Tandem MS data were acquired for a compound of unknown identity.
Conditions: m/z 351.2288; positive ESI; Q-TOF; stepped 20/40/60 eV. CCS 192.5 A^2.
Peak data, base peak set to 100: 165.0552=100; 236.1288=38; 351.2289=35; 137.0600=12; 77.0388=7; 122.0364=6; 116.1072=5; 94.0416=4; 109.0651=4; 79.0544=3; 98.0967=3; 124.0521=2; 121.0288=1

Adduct [M+H]+ -> M = 351.2288 - 1.0073 = 350.2215 Da
26 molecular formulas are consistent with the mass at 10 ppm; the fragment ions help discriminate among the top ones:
C19H30N2O4 +2.8 ppm, 100%
C17H32F2N2OS +3.4 ppm, 85%
C14H31ClN6O2 +5.2 ppm, 79%
Under C19H30N2O4, m/z 137.0600 reads as C8H9O2+; under C17H32F2N2OS it has no valid formula.
With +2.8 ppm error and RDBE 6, C19H30N2O4 fits the fragments better than the alternatives.
Diagnostic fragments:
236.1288 C13H18NO3+, loss of C6H13NO
165.0552 C9H9O3+, loss of C10H22N2O
137.0600 C8H9O2+, loss of C11H22N2O2
122.0364 C7H6O2+, loss of C12H25N2O2
77.0388 C6H5+, loss of C13H26N2O4; phenyl
Correct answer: COc1ccc(C(=O)NCC(C)(C)N2CC(C)OC(C)C2)cc1OC with formula C19H30N2O4
